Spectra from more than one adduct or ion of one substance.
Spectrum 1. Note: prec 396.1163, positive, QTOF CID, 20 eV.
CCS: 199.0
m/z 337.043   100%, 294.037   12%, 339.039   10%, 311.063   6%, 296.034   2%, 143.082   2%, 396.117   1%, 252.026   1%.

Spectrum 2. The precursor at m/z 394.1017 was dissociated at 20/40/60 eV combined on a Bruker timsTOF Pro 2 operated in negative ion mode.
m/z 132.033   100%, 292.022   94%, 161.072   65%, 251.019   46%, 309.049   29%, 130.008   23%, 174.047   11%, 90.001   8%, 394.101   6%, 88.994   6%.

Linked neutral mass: 395.1090 from 396.1163 as [M+H]+, 395.1090 from 394.1017 as [M-H]-
Formula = C16H21N5O3S2
Fragments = from the [M-H]- precursor, 309.049 C12H13N4O2S2-, 292.022 C12H10N3O2S2-, 90.001 C2H4NOS-
Smiles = CCOc1ccccc1Nc1nnc(SCC(=O)NC(=O)NC(C)C)s1
